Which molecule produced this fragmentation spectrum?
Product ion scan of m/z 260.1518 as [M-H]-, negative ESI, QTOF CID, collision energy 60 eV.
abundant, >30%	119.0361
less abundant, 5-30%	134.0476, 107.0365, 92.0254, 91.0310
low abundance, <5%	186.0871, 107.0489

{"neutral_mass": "261.1590", "precursor_ion": "C13H18N5O-", "fragments": "134.0476 C5H4N5-; 119.0361 C5H3N4-", "formula": "C13H19N5O", "rdbe": "7", "groups": "aniline nitrogen", "smiles": "CCC(Nc1ccc2nncn2n1)C1CCCCO1"}
